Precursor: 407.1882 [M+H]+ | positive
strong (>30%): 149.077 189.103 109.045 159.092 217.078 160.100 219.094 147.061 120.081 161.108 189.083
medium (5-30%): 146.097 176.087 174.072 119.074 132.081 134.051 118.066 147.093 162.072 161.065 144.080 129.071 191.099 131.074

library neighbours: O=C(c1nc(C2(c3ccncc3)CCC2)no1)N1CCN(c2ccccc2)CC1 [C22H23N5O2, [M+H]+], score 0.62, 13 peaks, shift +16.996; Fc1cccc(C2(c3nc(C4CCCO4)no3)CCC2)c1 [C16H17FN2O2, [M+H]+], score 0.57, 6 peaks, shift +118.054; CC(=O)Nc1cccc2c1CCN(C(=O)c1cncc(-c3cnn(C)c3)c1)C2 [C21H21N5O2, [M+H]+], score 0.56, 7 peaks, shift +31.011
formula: C23H23FN4O2
diagnostic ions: 109.045 = fluorobenzyl
smiles: C1CN(c2ccccc2)CCN1C(=O)c1nc(C2(c3cc(F)ccc3C)CC2)no1
instrument: Bruker timsTOF Pro 2
collision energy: 40 eV
ccs: 195.2
